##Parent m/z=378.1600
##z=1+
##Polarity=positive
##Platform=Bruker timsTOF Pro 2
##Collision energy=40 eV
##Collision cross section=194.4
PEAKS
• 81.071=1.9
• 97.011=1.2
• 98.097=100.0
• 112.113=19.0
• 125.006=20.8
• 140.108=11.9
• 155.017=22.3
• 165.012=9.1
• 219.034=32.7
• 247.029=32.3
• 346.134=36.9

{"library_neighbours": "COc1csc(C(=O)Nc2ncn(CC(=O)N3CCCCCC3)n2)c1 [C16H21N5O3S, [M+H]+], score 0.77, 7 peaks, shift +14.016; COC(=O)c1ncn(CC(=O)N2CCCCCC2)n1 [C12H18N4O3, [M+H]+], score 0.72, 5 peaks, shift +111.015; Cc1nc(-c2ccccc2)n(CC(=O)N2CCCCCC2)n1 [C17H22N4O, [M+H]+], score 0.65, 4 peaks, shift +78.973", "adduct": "[M+H]+", "candidate_formulas": "C17H23N5O3S (+1.5 ppm), C16H25ClFN3O4 (+2.5 ppm), C17H20FN5O4 (+7.4 ppm), C14H24ClF4N3O2 (+9.0 ppm); 93 CHNOPSFCl formulas within 10 ppm", "formula": "C17H23N5O3S", "fragments": "346.134 C16H20N5O2S+; 219.034 C9H7N4OS+; 98.097 C6H12N+", "smiles": "COCc1ccsc1C(=O)Nc1ncn(CC(=O)N2CCCCCC2)n1"}
